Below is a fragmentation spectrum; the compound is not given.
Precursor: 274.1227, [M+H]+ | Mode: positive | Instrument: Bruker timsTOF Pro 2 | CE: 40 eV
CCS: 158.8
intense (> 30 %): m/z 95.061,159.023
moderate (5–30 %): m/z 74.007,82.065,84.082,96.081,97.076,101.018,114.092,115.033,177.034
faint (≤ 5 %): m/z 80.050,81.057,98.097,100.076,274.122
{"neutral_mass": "273.1147", "formula": "C11H19N3O3S", "smiles": "n1c(S(=O)(=O)N2CC(C)C(CO)C2)cn(C)c1C"}
